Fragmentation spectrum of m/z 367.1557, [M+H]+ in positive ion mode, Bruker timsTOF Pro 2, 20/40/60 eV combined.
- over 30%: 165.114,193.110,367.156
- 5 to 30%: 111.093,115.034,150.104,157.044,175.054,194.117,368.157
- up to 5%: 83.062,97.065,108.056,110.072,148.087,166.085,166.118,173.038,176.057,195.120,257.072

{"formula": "C15H22N6O3S", "smiles": "c1c(S(=O)(=O)NC2CCCN(c3ccn(C)n3)C2=O)nc(C)n1CC"}
